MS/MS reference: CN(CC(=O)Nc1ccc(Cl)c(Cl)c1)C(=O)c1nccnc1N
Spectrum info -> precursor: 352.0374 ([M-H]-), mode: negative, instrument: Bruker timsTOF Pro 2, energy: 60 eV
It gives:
mz:
93.046; 94.041; 107.050; 120.020; 120.056; 123.996; 133.028; 135.068; 146.024; 147.032; 148.039; 148.052; 159.973; 161.048; 163.063; 191.058
RA:
3; 15; 3; 11; 3; 20; 100; 3; 4; 4; 19; 10; 93; 4; 7; 7
annotation:
-; C4H4N3-; -; C5H2N3O-; C6H6N3-; C6H3ClN-; -; C6H7N4-; -; C6H3N4O-; -; C7H6N3O-; C6H4Cl2N-; C7H5N4O-; C7H7N4O-; C8H7N4O2-
